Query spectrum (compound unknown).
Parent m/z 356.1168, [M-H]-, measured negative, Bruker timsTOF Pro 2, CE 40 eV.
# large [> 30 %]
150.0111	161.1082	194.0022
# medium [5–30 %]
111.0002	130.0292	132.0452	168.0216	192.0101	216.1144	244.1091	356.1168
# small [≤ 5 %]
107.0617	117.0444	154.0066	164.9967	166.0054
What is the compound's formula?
C19H20ClN3O2
Putative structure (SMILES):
O=C(CNC(=O)c1cccc(Cl)c1)Nc1ccccc1N1CCCC1
